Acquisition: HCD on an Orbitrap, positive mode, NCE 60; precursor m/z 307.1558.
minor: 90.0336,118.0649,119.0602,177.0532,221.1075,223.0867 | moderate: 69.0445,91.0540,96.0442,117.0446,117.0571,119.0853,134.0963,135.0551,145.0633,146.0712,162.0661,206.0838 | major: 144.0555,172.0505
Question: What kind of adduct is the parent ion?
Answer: [M+H]+
Question: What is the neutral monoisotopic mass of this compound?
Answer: 306.1481
Question: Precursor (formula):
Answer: C18H19N4O+
Question: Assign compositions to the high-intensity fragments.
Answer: 172.0505 C9H6N3O+, 144.0555 C8H6N3+, 134.0963 C9H12N+, 119.0853 C9H11+, 117.0571 C8H7N+
Question: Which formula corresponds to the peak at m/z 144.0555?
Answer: C8H6N3+
Question: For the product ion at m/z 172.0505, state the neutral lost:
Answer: C9H13N
Question: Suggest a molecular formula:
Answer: C18H18N4O
Question: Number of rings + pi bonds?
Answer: 12
Question: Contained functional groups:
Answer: amide, benzene ring, pyridine, pyrazole
Question: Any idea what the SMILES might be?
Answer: Cc1cc(C)c(NC(=O)c2ccc(-n3cccn3)nc2)c(C)c1
